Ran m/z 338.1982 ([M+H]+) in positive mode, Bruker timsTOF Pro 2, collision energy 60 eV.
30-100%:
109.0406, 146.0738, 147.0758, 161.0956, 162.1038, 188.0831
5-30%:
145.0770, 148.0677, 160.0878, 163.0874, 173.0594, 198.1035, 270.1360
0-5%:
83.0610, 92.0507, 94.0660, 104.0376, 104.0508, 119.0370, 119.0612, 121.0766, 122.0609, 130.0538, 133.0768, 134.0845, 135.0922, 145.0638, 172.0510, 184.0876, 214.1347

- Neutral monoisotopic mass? 337.1903
- Which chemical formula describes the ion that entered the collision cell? C19H24N5O+
- Precursor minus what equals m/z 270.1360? C5H8
- Which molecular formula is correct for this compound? C19H23N5O
- How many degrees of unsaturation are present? 11
- Which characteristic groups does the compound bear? amide; benzene ring; imidazole; pyrazole
- Inferred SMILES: Cc1c(C(=O)Nc2ccc3c(c2)nc(C)n3C)cnn1C1CCCC1
- What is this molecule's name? 1-cyclopentyl-N-(1,2-dimethyl-1H-1,3-benzodiazol-5-yl)-5-methyl-1H-pyrazole-4-carboxamide
